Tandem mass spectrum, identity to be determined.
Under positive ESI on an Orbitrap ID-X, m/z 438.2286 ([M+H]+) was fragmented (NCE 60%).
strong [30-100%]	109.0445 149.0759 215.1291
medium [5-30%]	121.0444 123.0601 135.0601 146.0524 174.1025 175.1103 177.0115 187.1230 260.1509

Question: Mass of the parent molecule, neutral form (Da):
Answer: 437.2227
Question: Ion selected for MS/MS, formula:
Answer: C24H29FN5O2+
Question: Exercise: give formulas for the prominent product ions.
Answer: 260.1509 C13H18N5O+, 215.1291 C12H15N4+, 149.0759 C10H10F+, 146.0524 C10H7F+, 135.0601 C9H8F+, 123.0601 C8H8F+, 121.0444 C8H6F+, 109.0445 C7H6F+
Question: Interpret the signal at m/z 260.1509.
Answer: C13H18N5O+
Question: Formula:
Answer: C24H28FN5O2
Question: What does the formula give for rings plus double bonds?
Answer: 13
Question: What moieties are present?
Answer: amide, benzene ring, pyrazole, pyrimidine, aryl fluoride
Question: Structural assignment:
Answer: Cc1cc(C)nc(-n2nc(C)c(CC(=O)NC3(c4ccc(F)cc4)CCOCC3)c2C)n1
